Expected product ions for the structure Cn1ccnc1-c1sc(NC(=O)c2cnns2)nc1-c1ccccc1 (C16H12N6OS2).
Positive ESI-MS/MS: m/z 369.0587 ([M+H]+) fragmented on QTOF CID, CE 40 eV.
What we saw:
large, >30%: 257.086 [C13H13N4S+] / 299.043 / 183.092 / 215.064 | medium, 5-30%: 283.066 [C14H11N4OS+] / 313.059 / 240.057 / 182.085
Collision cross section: 188.2
